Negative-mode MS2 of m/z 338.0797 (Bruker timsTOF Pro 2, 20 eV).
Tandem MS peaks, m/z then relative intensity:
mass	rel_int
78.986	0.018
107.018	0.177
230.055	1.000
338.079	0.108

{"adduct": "[M-H]-", "formula": "C12H16F3N3O3S", "precursor_ion": "C12H15F3N3O3S-", "fragments": "230.055 C9H7F3N3O-; 107.018 C3H7O2S-", "smiles": "CC(C(=O)NCCNc1ccc(C(F)(F)F)cn1)S(C)(=O)=O"}
